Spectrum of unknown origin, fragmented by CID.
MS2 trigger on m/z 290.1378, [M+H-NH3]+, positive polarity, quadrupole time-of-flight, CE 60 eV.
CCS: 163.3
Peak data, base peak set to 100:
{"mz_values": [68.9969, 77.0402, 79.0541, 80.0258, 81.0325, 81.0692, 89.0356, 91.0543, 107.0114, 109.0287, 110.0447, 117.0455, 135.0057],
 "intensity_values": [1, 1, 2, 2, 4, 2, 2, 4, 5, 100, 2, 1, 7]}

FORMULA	C16H22N2O4
SMILES	NC(=O)Cc1occc1C(=O)N1CCOCC(C2CCC2)C1
NAME	2-[3-(6-cyclobutyl-1,4-oxazepane-4-carbonyl)furan-2-yl]acetamide
